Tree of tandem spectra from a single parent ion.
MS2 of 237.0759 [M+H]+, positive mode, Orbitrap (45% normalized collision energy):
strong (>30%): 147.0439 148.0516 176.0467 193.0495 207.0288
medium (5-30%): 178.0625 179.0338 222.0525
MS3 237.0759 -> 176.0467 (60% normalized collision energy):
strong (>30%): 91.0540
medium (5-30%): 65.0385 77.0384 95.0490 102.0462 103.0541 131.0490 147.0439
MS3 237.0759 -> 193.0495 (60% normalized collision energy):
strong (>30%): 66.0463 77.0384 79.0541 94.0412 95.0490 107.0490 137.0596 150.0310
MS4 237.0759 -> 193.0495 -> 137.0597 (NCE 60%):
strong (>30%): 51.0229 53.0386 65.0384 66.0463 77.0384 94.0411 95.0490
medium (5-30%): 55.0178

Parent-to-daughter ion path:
C12H13O5+ -(C2H5O2)-> C10H8O3+
C12H13O5+ -(C2H4O)-> C10H9O4+ -(C2O2)-> C8H9O2+
{"formula": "C12H12O5", "np_class": "Shikimates and Phenylpropanoids; Coumarins; Simple coumarins", "smiles": "COc1cc2ccc(=O)oc2c(OC)c1OC", "name": "Dimethylfraxetin", "reported_from": "Zanthoxylum ailanthoides, Zanthoxylum nitidum, Zanthoxylum integrifoliolum, Bupleurum salicifolium, among others"}
